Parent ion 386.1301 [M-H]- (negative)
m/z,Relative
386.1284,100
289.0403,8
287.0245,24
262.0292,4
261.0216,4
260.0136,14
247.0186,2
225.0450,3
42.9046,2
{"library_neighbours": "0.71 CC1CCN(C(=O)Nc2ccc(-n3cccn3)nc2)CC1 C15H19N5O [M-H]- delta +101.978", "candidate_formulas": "C11H27ClN7O2PS (+0.2 ppm), C18H19ClFN7 (-0.2 ppm), C16H28Cl2FNO4 (-1.5 ppm), C14H26FNO8S (+2.7 ppm), C15H25ClF3N3OS (+3.8 ppm); 57 CHNOPSFCl formulas within 5 ppm", "formula": "C18H19ClFN7", "smiles": "CN1CCC(Nc2ncc3ncnc(Nc4ccc(F)c(Cl)c4)c3n2)CC1", "name": "Falnidamol", "instrument": "Orbitrap ID-X", "collision_energy": "merged NCE 20/60"}
